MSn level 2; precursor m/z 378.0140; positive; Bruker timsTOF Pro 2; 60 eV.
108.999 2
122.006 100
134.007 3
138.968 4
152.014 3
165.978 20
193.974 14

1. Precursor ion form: [M+H]+
2. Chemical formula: C16H12ClN3O2S2
3. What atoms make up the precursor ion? C16H13ClN3O2S2+
4. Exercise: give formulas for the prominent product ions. 193.974 C8H4NOS2+, 165.978 C7H4NS2+
5. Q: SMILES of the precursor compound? CNC(=O)c1ccc(Cl)c(NC(=O)c2csc(-c3cccs3)n2)c1
